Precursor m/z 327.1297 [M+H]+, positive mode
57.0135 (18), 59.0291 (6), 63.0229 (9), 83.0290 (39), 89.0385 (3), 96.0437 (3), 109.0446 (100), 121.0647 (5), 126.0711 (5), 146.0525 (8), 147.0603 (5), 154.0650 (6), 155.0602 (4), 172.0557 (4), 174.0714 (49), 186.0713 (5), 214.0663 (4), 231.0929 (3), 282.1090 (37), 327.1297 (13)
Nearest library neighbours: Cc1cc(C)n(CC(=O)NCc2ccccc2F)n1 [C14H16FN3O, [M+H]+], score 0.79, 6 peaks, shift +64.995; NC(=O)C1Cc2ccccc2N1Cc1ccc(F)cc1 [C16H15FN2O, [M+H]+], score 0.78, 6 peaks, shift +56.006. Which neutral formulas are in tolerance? C9H14F4N8O (-0.8 ppm), C19H16F2N2O (-2.0 ppm), C21H20ClF (-4.1 ppm), C15H28Cl2OS (-4.2 ppm); 26 CHNOPSFCl formulas within 5 ppm. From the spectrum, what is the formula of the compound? C19H16F2N2O. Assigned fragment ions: 174.0714 C11H9FN+, 154.0650 C11H8N+, 126.0711 C7H9FN+, 109.0446 C7H6F+, 63.0229 C5H3+. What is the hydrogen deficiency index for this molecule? 12. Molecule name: 2-[1-(4-FLUOROPHENYL)-1H-PYRROL-2-YL]-N-[(4-FLUOROPHENYL)METHYL]ACETAMIDE. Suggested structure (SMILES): O=C(Cc1cccn1-c1ccc(F)cc1)NCc1ccc(F)cc1. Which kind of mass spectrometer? Orbitrap ID-X, MSn scans merged into one pseudo-MS2. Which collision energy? NCE 20/30/40/60 merged.
